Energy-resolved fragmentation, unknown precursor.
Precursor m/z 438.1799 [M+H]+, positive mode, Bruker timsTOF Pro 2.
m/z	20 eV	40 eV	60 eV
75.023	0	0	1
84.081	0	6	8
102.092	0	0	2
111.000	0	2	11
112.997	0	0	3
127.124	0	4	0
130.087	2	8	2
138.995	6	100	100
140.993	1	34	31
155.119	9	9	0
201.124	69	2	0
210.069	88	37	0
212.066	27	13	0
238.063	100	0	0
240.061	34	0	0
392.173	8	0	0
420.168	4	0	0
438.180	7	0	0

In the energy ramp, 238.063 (C12H13ClNO2+) starts as the base peak and 138.995 (C7H4ClO+) ends as it.
Major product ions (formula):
238.063 C12H13ClNO2+, 210.069 C11H13ClNO+, 201.124 C9H17N2O3+, 138.995 C7H4ClO+, 111.000 C6H4Cl+
Suggest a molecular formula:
C21H28ClN3O5
Compound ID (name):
2-(3-{2-[(2-chlorophenyl)formamido]-3-methylbutanamido}-2-oxopyrrolidin-1-yl)-3-methylbutanoic acid
Tentative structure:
CC(C)C(NC(=O)c1ccccc1Cl)C(=O)NC1CCN(C(C(=O)O)C(C)C)C1=O
